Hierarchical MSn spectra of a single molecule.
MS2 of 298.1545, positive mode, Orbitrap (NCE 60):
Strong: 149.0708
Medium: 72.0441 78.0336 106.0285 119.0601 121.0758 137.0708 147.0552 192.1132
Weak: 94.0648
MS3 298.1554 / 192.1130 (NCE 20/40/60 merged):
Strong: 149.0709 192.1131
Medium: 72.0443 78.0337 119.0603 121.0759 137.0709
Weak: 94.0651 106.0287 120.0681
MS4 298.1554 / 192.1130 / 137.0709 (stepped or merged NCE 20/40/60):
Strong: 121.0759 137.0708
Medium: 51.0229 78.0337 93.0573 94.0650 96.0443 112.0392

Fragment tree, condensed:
C17H20N3O2+, minus C7H6O gives C10H14N3O+, minus C3H5N gives C7H9N2O+
What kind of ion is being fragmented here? [M+H]+. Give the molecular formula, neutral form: C17H19N3O2. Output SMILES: CN(C)C(=O)c1ccc(N2CCOc3ccccc3C2)nc1.
